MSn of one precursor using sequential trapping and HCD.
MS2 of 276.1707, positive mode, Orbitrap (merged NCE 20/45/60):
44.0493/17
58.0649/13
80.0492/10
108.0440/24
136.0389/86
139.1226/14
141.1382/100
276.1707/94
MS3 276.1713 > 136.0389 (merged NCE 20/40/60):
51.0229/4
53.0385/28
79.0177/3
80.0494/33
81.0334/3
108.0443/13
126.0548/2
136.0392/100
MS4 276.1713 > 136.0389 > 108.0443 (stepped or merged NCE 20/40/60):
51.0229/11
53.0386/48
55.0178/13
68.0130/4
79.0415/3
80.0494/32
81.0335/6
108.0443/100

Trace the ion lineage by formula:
C15H22N3O2+ -(C8H16N2)-> C7H6NO2+ -(CO)-> C6H6NO+
Question: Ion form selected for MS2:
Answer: [M+H]+
Question: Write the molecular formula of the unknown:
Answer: C15H21N3O2
Question: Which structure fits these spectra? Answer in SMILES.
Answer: CN1CC2CN(C(=O)Cc3cncc(O)c3)CC2(C)C1
